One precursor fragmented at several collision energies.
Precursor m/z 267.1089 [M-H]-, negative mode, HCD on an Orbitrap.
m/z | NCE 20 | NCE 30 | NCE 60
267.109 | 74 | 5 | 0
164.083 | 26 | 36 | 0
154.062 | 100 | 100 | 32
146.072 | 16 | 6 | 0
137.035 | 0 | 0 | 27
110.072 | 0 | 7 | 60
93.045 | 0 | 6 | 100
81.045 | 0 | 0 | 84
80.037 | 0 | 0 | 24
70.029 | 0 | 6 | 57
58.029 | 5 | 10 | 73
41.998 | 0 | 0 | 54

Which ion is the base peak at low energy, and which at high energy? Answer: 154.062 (C6H8N3O2-) and 93.045 (C5H5N2-), respectively.
- Annotated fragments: 164.083 C8H10N3O-; 154.062 C6H8N3O2-; 146.072 C8H8N3-; 137.035 C6H5N2O2-; 110.072 C5H8N3-; 93.045 C5H5N2-; 81.045 C4H5N2-; 80.037 C4H4N2-
- What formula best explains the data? C11H16N4O4
- Classification: Peptidomimetics / Hybrid peptides
- What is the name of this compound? Acetylcarnosine
- Translate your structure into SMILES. CC(=O)NCCC(=O)NC(Cc1cnc[nH]1)C(=O)O
